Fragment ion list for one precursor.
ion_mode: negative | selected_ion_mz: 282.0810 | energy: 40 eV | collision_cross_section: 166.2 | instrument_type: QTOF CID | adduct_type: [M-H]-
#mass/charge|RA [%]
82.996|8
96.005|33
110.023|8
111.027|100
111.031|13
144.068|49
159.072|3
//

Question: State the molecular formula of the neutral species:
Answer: C13H17NO4S
Question: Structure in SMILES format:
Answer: C(C)(C(=O)N1CCOC(CC(=O)O)C1)c1cccs1
Question: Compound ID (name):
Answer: 2-{4-[2-(thiophen-2-yl)propanoyl]morpholin-2-yl}acetic acid
